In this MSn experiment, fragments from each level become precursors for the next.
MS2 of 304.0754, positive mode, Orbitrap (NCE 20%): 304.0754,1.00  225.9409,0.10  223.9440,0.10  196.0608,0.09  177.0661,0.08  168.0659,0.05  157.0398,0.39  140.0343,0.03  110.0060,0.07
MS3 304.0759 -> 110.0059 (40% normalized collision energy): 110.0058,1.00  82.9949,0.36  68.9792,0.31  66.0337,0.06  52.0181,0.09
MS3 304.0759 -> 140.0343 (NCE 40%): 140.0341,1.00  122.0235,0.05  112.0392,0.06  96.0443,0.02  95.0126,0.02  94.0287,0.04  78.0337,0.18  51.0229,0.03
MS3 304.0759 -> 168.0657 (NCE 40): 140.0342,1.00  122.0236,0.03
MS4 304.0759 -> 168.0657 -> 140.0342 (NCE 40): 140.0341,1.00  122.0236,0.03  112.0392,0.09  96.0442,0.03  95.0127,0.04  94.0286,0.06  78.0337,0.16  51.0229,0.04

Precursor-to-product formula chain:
C14H14N3O3S+ -(C9H10N2O3)-> C5H4NS+
Q: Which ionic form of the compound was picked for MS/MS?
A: [M+H]+
Q: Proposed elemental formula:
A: C14H13N3O3S
Q: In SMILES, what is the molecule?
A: O=C(c1ccc2nccnc2c1)N1CC2CC1CS2(=O)=O
